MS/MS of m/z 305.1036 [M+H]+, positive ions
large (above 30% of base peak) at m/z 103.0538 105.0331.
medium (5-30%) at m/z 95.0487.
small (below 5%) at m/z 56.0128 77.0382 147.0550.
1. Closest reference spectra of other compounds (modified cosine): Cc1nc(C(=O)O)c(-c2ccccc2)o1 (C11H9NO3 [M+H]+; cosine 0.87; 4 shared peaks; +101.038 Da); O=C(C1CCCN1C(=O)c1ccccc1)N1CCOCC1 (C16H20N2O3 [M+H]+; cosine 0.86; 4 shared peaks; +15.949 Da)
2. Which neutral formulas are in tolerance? C10H17F4N2O2P (-0.2 ppm), C17H12N4O2 (+1.0 ppm), C8H21ClN4O4S (-2.9 ppm); 27 CHNOPSFCl formulas within 5 ppm
3. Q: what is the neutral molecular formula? C17H12N4O2
4. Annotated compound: 3-[(5-phenyl-1,3,4-oxadiazol-2-yl)methyl]quinazolin-4(3H)-one
5. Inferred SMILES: O=c1c2ccccc2ncn1Cc1nnc(-c2ccccc2)o1
6. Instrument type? Orbitrap ID-X
7. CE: NCE 60%
